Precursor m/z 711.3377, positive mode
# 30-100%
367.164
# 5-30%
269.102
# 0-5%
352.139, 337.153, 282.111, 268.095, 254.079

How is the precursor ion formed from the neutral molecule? [2M+Na]+
Molecular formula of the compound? C19H24N2O4
Fragment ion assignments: 367.164 C19H24N2NaO4+
Groups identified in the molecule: amide; methoxy; benzene ring
Tentative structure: COc1ccc(NC(=O)C2C3CCCC32)cc1OCC(=O)NC1CC1
Name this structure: N-{3-[(cyclopropylcarbamoyl)methoxy]-4-methoxyphenyl}bicyclo[3.1.0]hexane-6-carboxamide
Instrument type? Bruker timsTOF Pro 2
Collision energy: 60 eV
Collision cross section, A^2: 265.9
